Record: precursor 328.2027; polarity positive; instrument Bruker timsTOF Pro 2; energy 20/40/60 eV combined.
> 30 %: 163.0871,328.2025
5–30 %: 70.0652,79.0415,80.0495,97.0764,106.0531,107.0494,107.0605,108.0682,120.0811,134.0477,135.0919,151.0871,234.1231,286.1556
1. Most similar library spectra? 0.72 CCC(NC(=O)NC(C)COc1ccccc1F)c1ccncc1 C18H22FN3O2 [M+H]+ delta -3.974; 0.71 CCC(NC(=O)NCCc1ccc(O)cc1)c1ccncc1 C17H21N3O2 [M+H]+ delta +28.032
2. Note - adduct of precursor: [M+H-CH3OH]+
3. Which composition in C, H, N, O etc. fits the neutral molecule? C20H29N3O3
4. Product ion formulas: 286.1556 C16H20N3O2+, 163.0871 C9H11N2O+, 151.0871 C8H11N2O+, 134.0477 C7H6N2O+, 120.0811 C8H10N+, 108.0682 C6H8N2+, 107.0494 C7H7O+, 79.0415 C5H5N+
5. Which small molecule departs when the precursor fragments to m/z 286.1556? C3H6
6. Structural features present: amide, methoxy, pyridine, pyrrolidine
7. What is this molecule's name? N-[1-(5-methoxy-4-methylpyridine-3-carbonyl)-4,4-dimethylpyrrolidin-3-yl]-3-methylcyclobutane-1-carboxamide
8. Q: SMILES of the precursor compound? c1ncc(OC)c(C)c1C(=O)N1CC(NC(=O)C2CC(C)C2)C(C)(C)C1
